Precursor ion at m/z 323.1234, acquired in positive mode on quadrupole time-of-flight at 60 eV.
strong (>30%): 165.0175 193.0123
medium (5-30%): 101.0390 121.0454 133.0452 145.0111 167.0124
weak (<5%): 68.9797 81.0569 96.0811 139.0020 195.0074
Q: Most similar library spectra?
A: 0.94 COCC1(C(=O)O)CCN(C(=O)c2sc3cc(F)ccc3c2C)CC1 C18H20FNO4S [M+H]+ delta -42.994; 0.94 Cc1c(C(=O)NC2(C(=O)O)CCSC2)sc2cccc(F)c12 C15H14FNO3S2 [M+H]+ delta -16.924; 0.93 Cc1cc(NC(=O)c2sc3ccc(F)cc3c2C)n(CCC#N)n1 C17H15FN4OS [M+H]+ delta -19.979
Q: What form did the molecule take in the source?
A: [M+H]+
Q: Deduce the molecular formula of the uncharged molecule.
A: C16H19FN2O2S
Q: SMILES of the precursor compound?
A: Cc1c(C(=O)N2CCC(O)(CN)CC2)sc2cc(F)ccc12
Q: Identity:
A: 4-(aminomethyl)-1-(6-fluoro-3-methyl-1-benzothiophene-2-carbonyl)piperidin-4-ol
